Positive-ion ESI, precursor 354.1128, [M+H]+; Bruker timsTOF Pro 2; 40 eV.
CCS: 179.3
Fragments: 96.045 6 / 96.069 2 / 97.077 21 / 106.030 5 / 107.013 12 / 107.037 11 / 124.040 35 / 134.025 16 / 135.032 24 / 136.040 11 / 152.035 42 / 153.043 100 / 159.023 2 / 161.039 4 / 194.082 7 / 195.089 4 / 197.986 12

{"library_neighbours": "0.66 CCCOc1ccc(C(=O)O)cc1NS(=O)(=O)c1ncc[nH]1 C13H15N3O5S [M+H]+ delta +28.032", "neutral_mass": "353.1045", "formula": "C15H19N3O5S", "groups": "carboxylic acid, aniline nitrogen, sulfonamide, benzene ring, pyrazole", "smiles": "n1cc(C)c(S(=O)(=O)Nc2cc(C(=O)O)ccc2OCCC)n1C"}
